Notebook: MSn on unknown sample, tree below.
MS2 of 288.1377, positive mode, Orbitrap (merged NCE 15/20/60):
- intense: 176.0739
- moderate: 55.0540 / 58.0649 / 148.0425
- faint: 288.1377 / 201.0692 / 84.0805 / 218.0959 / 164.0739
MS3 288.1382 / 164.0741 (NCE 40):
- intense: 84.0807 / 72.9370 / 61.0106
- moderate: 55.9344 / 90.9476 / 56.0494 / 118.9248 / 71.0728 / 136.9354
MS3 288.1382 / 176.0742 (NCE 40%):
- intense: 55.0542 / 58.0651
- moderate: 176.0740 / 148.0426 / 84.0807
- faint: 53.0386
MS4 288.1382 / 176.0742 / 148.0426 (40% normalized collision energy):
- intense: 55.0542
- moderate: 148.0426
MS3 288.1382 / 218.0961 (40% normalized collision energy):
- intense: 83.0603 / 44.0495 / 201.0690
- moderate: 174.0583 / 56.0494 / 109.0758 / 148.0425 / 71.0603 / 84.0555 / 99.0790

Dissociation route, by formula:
C12H22N3O3S+, minus C6H8N2O gives C6H14NO2S+
C12H22N3O3S+, minus C5H8N2O gives C7H14NO2S+, minus C2H4 gives C5H10NO2S+
C12H22N3O3S+, minus C4H6O gives C8H16N3O2S+
What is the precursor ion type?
[M+H]+
Elemental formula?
C12H21N3O3S
What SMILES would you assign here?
CCCc1nc(CN(CC)C2CCS(=O)(=O)C2)no1
